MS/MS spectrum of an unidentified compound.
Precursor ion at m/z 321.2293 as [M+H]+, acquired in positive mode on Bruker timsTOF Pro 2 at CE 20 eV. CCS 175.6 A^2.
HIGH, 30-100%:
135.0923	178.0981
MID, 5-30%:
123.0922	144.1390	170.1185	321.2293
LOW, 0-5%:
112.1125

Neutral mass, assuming [M+H]+: 321.2293 - 1.0073 = 320.2220 Da.
The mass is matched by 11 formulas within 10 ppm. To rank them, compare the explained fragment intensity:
C17H28N4O2 +2.5 ppm, 100%
C15H33N2O3P -2.7 ppm, 68%
C12H29ClN8 +5.2 ppm, 64%
Assigned: C17H28N4O2; ppm error +2.5; rings + double bonds 6.
Breaking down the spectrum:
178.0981 C9H12N3O+, loss of C8H17NO
170.1185 C9H16NO2+, loss of C8H13N3
144.1390 C8H18NO+, loss of C9H11N3O
135.0923 C8H11N2+, loss of C9H18N2O2
123.0922 C7H11N2+, loss of C10H18N2O2
Result: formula C17H28N4O2, SMILES COCC1CCCN(C(=O)NCc2cccnc2N(C)C)CC1
